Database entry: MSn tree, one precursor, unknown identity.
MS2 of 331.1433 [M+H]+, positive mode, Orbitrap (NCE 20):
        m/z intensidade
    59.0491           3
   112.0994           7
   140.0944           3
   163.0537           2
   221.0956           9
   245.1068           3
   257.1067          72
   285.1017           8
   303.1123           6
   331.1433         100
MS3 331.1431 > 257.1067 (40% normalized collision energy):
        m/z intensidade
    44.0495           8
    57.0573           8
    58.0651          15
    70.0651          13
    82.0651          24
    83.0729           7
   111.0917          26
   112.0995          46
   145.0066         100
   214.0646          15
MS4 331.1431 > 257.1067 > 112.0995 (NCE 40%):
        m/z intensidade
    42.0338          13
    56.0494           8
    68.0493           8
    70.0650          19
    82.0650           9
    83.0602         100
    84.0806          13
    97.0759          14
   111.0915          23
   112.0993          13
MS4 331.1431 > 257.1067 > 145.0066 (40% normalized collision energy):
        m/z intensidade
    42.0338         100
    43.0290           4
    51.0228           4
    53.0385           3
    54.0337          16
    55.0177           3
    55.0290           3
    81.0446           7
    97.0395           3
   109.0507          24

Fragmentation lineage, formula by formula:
C13H23N4O4S+ -(C3H6O2)-> C10H17N4O2S+ -(C4H5N2O2S)-> C6H12N2+
C13H23N4O4S+ -(C3H6O2)-> C10H17N4O2S+ -(C6H12N2)-> C4H5N2O2S+
Formula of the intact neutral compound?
C13H22N4O4S
Which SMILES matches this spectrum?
CCOCC(=O)N1CCCN(S(=O)(=O)c2cnn(C)c2)CC1
